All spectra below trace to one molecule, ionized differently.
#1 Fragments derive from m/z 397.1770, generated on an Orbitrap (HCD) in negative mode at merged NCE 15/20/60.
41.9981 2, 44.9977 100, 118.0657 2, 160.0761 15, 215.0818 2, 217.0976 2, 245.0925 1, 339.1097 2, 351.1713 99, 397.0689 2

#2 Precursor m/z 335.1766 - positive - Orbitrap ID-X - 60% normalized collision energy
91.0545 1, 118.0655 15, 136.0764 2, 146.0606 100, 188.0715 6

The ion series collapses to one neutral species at 352.1788 from 397.1770 as [M+HCOO]-; 352.1799 from 335.1766 as [M+H-H2O]+.
- Which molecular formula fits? C21H24N2O3
- Give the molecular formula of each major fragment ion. from the [M+H-H2O]+ precursor, 188.0715 C11H10NO2+; 146.0606 C9H8NO+; 118.0655 C8H8N+
- Annotation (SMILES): CC(=O)N1CCc2cc(C(=O)NCC(O)c3cc(C)cc(C)c3)ccc21
